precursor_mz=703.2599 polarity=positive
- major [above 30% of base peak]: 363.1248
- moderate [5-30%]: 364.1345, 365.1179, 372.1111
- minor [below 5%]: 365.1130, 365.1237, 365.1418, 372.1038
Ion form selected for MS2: [2M+Na]+
Monoisotopic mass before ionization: 340.1358
Neutral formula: C18H20N4OS
Main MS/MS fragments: 363.1248 C18H20N4NaOS+
Determine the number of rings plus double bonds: 11
Instrument: Bruker timsTOF Pro 2
Collision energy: 20 eV
CCS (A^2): 255.9
